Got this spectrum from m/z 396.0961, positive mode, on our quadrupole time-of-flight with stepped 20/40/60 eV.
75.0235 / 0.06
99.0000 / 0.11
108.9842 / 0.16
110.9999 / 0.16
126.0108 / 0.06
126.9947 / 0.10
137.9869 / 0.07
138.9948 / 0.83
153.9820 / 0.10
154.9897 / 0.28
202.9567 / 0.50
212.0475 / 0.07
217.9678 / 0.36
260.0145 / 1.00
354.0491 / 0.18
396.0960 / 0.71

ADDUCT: [M+H]+
FORMULA: C15H20ClF2N3O3S
FRAGMENTS: 260.0145 C10H11ClNO3S+, 217.9678 C7H5ClNO3S+, 202.9567 C7H4ClO3S+
RDBE: 6
SMILES: C(C)(C)NS(=O)(=O)c1ccc(Cl)c(C(=O)N2CCNCC2C(F)F)c1
NAME: 4-chloro-3-[2-(difluoromethyl)piperazine-1-carbonyl]-N-(propan-2-yl)benzene-1-sulfonamide
